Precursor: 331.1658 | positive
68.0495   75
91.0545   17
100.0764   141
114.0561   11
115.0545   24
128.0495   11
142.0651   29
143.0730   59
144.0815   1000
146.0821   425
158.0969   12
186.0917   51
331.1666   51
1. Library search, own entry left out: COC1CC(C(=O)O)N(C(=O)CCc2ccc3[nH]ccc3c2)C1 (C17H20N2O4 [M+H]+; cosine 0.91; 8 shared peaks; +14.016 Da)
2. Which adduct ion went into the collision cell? [M+H]+
3. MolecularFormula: C18H22N2O4
4. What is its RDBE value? 9
5. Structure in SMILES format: COC1CC(C(=O)O)N(C(=O)CCc2c[nH]c3c(C)cccc23)C1
6. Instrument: Bruker timsTOF Pro 2
7. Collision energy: 20/40/60 eV combined
8. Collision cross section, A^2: 177.4
